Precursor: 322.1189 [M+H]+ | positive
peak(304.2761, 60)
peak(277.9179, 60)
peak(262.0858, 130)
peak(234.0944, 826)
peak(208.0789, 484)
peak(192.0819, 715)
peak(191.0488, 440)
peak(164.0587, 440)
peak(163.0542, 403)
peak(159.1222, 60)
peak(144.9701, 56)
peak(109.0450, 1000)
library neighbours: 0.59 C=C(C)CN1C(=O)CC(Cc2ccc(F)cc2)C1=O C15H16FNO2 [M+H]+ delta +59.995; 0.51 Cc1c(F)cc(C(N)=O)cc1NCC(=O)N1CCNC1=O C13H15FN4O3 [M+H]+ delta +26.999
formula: C15H16FN3O4
fragments: 234.0944 C13H13FNO2+; 192.0819 C11H11FNO+; 109.0450 C7H6F+
groups: amide, imide, urea, benzene ring, aryl fluoride
smiles: NC(=O)NC(=O)CCN1C(=O)CC(Cc2ccc(F)cc2)C1=O
instrument: Bruker timsTOF Pro 2
collision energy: 40 eV
